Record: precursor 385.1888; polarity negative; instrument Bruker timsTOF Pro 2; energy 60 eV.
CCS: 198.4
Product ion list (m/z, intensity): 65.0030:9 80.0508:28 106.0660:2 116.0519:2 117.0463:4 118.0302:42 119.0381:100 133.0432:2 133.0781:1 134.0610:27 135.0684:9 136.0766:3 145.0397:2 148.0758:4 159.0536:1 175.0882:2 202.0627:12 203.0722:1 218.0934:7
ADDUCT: [M-H]-
FORMULA: C20H26N4O4
SMILES: Cc1noc2nc(C(C)C)cc(C(=O)NC3CCC(=O)NC3C3CCCO3)c12
NAME: 3-methyl-N-[6-oxo-2-(oxolan-2-yl)piperidin-3-yl]-6-(propan-2-yl)-[1,2]oxazolo[5,4-b]pyridine-4-carboxamide
